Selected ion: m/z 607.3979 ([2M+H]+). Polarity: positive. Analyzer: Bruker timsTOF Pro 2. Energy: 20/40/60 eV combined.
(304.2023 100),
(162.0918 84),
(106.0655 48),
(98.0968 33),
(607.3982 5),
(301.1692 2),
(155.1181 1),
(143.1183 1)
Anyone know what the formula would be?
C17H25N3O2
Any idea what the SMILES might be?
CCNC(=O)c1ccc(CNC(=O)C2(N)CCCCC2)cc1
